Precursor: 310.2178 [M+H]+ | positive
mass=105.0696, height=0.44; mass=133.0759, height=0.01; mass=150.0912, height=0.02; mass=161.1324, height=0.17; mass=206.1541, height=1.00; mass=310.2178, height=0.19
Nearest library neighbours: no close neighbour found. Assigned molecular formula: C21H27NO. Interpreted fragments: 206.1541 C13H20NO+, 161.1324 C12H17+, 105.0696 C8H9+. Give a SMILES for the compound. CC(C)Cc1ccc(C(C)C(=O)NC(C)c2ccccc2)cc1. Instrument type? Orbitrap ID-X. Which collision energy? 20% (normalized).
